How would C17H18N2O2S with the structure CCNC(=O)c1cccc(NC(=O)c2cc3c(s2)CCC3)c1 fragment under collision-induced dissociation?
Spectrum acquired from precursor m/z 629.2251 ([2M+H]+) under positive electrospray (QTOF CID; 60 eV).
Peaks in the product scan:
| m/z | rel. int. |
|---|---|
| 125.042 | 4 |
| 146.024 | 2 |
| 151.022 | 28 |
| 191.082 | 6 |
| 244.079 | 3 |
| 270.059 | 100 |
CCS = 249.6
